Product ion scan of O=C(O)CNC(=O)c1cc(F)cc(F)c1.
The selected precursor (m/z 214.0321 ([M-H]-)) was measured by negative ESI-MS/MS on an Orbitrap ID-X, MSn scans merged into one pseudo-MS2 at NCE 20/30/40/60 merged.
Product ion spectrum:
small | 214.0312; 49.0082
medium | 170.0416; 91.0188; 72.0003; 65.0031; 41.0031
large | 113.0206; 111.0250; 93.0144; 73.0082
